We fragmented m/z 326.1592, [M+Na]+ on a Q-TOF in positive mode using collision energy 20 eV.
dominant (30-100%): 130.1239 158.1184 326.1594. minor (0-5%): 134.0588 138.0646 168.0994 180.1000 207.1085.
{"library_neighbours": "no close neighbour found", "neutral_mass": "303.1695", "formula": "C15H21N5O2", "fragments": "180.1000 C8H15NNaO2+, 158.1184 C8H16NO2+, 130.1239 C7H16NO+", "rdbe": "8", "smiles": "CCOC(=O)C(C)(C)N(C)Cc1nnnn1-c1ccccc1", "name": "ethyl 2-methyl-2-{methyl[(1-phenyl-1H-1,2,3,4-tetrazol-5-yl)methyl]amino}propanoate"}
